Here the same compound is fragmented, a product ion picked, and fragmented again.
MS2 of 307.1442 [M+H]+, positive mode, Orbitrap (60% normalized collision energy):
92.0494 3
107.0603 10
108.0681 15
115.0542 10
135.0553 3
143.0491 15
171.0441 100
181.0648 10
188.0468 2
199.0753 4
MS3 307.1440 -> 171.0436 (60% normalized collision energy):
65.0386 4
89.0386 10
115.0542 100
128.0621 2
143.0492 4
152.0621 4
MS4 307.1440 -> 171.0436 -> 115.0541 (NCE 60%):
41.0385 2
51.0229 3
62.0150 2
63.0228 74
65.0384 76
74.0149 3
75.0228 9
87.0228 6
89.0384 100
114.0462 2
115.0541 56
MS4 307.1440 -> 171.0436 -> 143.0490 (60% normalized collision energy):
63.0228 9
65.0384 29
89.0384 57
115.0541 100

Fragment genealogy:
C19H19N2O2+ -(C8H12N2)-> C11H7O2+ -(C2O2)-> C9H7+
C19H19N2O2+ -(C8H12N2)-> C11H7O2+ -(CO)-> C10H7O+
formula	C19H18N2O2
smiles	C(C)Oc1ccc2ccccc2c1C(=O)NCc1cccnc1
